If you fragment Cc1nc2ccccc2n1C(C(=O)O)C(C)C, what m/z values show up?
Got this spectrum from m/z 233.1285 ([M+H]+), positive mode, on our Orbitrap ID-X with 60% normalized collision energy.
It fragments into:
over 30%: 92.0491, 133.0756 [C8H9N2+]
5 to 30%: 55.0540 [C4H7+], 59.0488 [C3H7O+], 65.0382 [C5H5+]
up to 5%: 45.0333
